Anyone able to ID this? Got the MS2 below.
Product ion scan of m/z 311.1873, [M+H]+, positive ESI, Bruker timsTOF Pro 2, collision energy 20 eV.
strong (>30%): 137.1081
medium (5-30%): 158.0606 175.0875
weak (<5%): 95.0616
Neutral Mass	310.1794
Precursor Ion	C18H23N4O+
Fragments	175.0875 C10H11N2O+; 158.0606 C10H8NO+; 137.1081 C8H13N2+; 95.0616 C5H7N2+
Formula	C18H22N4O
Rdbe	10
Groups	amide; benzene ring; indole; pyrazole
Smiles	CC(C)C(NC(=O)c1cn(C)c2ccccc12)c1cnn(C)c1
